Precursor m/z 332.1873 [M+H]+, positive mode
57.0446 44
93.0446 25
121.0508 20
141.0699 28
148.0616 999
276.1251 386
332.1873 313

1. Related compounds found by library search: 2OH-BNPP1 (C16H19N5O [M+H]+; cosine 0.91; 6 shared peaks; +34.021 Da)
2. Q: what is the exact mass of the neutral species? 331.1797
3. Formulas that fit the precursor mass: C20H21N5 (+1.0 ppm), C12H22F5N5 (+1.5 ppm), C16H26FNO5 (+1.6 ppm), C13H27F2NO6 (-1.9 ppm), C14H28F3NO2S (+2.2 ppm); 13 CHNOPSFCl formulas within 5 ppm
4. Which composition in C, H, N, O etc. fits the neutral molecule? C20H21N5
5. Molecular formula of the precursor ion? C20H22N5+
6. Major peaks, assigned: 276.1251 C16H14N5+; 148.0616 C6H6N5+
7. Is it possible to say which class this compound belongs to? Benzenoids > Naphthalenes
8. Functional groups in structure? benzene ring; pyrazole; pyrimidine
9. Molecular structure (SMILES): CC(C)(C)n1nc(Cc2cccc3ccccc23)c2c(N)ncnc21
10. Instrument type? Orbitrap ID-X
11. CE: NCE 20/30/45/60 merged
